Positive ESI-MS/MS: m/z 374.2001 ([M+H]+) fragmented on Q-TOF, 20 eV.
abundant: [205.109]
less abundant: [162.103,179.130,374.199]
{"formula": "C19H24FN5O2", "fragments": "179.130 C9H15N4+", "smiles": "COc1ccc(CCNC(=O)NC2CCCN(c3ncccn3)C2)cc1F"}
